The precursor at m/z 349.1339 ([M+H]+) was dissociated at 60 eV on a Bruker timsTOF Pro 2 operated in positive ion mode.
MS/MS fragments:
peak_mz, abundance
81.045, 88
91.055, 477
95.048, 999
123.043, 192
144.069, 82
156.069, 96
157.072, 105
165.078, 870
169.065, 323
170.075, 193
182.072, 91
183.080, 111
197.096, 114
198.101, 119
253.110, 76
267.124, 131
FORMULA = C16H20N4O3S
SMILES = CCCc1ccc(S(=O)(=O)Nc2cc3n(n2)CCN(C)C3=O)cc1
